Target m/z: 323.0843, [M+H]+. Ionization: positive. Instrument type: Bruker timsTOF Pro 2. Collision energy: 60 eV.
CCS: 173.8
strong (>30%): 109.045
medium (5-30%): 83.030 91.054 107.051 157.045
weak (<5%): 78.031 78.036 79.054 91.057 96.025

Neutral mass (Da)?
322.0765
Formula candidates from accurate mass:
C15H12F2N2O4 (+1.6 ppm), C12H20Cl2N4S (-4.8 ppm), C14H10N8S (+6.6 ppm), C8H17F2N2O7P (+8.9 ppm); 86 CHNOPSFCl formulas within 10 ppm
What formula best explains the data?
C15H12F2N2O4
Motif-indicating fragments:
91.054 = benzyl/tropylium
Functional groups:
carboxylic acid; amide; benzene ring; pyridine
SMILES:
FC(F)Oc1ccccc1CNC(=O)c1ccc(C(=O)O)nc1
Compound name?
5-({[2-(difluoromethoxy)phenyl]methyl}carbamoyl)pyridine-2-carboxylic acid
